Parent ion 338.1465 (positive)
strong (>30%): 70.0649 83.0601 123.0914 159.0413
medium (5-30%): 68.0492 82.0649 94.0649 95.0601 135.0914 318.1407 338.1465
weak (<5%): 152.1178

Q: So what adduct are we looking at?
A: [M+H]+
Q: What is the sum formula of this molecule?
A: C17H18F3N3O
Q: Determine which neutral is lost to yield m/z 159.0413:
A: C9H13N3O
Q: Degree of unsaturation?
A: 9
Q: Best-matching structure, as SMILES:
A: Cc1nccn1CC1CN(C(=O)Cc2cccc(C(F)(F)F)c2)C1
Q: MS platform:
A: Orbitrap ID-X
Q: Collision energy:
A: 45% (normalized)
